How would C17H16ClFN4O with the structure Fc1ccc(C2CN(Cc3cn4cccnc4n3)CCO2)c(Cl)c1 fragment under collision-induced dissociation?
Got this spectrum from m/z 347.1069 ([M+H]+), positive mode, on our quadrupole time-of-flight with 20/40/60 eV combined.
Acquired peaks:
> 30 % | 120.0560 [C6H6N3+] / 228.0590 [C11H12ClFNO+] / 347.1077 [C17H17ClFN4O+]
5–30 % | 121.0530 / 134.0717 [C7H8N3+] / 135.0586 / 143.0061 [C7H5ClF+] / 148.0561 [C9H7FN+] / 157.0218 [C8H7ClF+] / 162.0717 [C10H9FN+] / 198.0484 [C10H10ClFN+]
Collision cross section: 177.9
